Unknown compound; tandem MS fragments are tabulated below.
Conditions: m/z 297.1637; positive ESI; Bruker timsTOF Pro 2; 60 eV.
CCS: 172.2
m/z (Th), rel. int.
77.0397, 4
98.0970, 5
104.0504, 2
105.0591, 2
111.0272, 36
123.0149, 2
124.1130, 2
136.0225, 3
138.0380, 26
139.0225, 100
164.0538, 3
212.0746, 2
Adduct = [M+H]+
Formula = C15H24N2O2S
Smiles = Cc1scc(C(=O)NC(CO)CN2CCCCC2)c1C
